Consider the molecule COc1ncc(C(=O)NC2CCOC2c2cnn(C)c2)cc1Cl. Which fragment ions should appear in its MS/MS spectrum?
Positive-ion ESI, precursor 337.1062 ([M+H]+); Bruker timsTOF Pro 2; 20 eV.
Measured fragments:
-----
337.1071;26 [C15H18ClN4O3+]
319.0967;12 [C15H16ClN4O2+]
255.0539;30 [C11H12ClN2O3+]
170.0015;100 [C7H5ClNO2+]
151.0879;5
150.1034;37 [C8H12N3+]
-----
CCS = 187.4
